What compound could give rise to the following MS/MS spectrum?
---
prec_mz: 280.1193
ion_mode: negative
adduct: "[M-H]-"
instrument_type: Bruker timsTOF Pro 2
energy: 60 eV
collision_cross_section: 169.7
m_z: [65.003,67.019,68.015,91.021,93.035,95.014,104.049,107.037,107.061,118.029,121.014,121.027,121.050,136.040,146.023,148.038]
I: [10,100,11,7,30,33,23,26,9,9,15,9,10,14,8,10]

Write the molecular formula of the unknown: C14H19NO5. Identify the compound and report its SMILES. CCOC1CC(NC(=O)c2ccco2)(C(=O)O)C1(C)C.
